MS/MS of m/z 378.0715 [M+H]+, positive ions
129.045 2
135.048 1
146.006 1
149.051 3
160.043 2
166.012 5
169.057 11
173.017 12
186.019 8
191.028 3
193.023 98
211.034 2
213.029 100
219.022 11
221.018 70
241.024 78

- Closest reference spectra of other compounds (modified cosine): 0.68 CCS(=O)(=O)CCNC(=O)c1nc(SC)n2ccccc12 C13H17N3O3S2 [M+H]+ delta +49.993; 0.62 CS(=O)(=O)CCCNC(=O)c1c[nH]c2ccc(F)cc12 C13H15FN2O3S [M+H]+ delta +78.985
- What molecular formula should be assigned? C17H13F2N3O3S
- Major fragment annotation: 241.024 C10H7F2N2OS+; 221.018 C10H6FN2OS+; 213.029 C9H7F2N2S+; 193.023 C9H6FN2S+; 173.017 C9H5N2S+
- What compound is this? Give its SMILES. Cc1cc(C(F)F)nc2sc(C(=O)Nc3ccc4c(c3)OCO4)c(N)c12
- Instrument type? Orbitrap ID-X
- CE: NCE 60
